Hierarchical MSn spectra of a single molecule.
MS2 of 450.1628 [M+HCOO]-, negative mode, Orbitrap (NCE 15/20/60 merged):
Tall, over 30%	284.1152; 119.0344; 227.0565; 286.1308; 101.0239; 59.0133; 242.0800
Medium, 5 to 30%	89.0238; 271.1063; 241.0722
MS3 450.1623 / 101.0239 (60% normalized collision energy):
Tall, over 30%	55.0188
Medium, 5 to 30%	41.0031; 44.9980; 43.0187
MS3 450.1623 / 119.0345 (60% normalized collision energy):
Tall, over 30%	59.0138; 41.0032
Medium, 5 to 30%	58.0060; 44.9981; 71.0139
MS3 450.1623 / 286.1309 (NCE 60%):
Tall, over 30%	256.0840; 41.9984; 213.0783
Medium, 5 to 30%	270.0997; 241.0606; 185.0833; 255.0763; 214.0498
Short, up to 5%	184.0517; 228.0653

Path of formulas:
C19H24N5O8-, minus C15H19N5O5 gives C4H5O3-
C19H24N5O8-, minus C15H17N5O4 gives C4H7O4-
C19H24N5O8-, minus C5H8O6 gives C14H16N5O2-
Q: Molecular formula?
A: C18H23N5O6
Q: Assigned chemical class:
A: Organoheterocyclic compounds > Pteridines and derivatives
Q: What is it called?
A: Roseoflavin
Q: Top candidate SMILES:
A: CN(C)c1cc2c(cc1C)nc1c(=O)[nH]c(=O)nc-1n2CC(O)C(O)C(O)CO
Q: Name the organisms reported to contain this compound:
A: Streptomyces coelicolor, Streptomyces albidoflavus
